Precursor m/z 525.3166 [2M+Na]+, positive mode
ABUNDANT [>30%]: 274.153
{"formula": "C13H21N3O2", "fragments": "274.153 C13H21N3NaO2+", "instrument": "Bruker timsTOF Pro 2", "collision_energy": "20 eV", "ccs": "231.3"}
